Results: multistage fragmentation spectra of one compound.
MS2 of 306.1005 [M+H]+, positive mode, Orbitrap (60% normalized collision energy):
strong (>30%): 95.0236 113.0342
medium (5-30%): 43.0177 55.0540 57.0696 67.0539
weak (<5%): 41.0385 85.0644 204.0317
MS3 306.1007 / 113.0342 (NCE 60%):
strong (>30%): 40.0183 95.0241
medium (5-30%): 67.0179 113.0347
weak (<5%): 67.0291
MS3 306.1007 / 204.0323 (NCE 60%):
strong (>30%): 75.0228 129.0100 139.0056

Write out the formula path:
C15H17ClN3O2+, minus C5H10O2 gives C10H7ClN3+
Question: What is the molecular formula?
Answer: C15H16ClN3O2
Question: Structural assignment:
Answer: C1COCCC1n1nccc1C(=O)Nc1cccc(Cl)c1
